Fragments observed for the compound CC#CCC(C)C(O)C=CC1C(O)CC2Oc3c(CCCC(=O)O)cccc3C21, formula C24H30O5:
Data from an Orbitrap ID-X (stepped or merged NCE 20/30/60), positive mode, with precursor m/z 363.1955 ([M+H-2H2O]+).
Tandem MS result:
dominant, above 30% of base peak: m/z 217.0856 [C13H13O3+]	145.1010 [C11H13+]	363.1956 [C24H27O3+]	171.0813 [C12H11O+]	183.1164 [C14H15+]	157.1008 [C12H13+]	105.0700 [C8H9+]	129.0701 [C10H9+]	91.0543 [C7H7+]	345.1848 [C24H25O2+]	159.1162 [C12H15+]	199.0748 [C13H11O2+]
